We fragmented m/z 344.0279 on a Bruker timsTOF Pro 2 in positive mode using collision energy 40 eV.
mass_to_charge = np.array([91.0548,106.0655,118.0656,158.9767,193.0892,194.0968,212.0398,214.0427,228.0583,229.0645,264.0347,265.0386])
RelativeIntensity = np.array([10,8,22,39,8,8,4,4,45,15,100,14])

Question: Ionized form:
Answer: [M+H]+
Question: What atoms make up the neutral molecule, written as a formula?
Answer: C15H15Cl2NO2S
Question: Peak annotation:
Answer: 264.0347 C14H12Cl2N+; 228.0583 C14H11ClN+; 158.9767 C7H5Cl2+
Question: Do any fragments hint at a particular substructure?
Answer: 91.0548 = benzyl/tropylium
Question: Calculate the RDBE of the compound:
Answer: 8
Question: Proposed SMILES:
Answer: CS(=O)(=O)Cc1ccccc1NCc1cc(Cl)ccc1Cl
